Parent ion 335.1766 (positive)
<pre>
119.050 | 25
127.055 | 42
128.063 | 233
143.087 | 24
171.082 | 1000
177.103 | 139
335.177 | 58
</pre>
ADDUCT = [M+H]+
CANDIDATE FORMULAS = C13H26F4N2OS (-2.6 ppm), C21H22N2O2 (+3.6 ppm), C13H23F5N2O2 (+4.1 ppm), C18H26ClF3 (+5.4 ppm); 38 CHNOPSFCl formulas within 10 ppm
FORMULA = C21H22N2O2
FRAGMENTS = 177.103 C10H13N2O+, 171.082 C12H11O+, 128.063 C10H8+, 127.055 C10H7+
GROUPS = amide, aniline nitrogen, benzene ring, furan
SMILES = Cc1ccc(-c2ccc(CNc3cccc(C(=O)N(C)C)c3)o2)cc1
INSTRUMENT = Bruker timsTOF Pro 2
COLLISION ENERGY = stepped 20/40/60 eV
CCS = 179.7
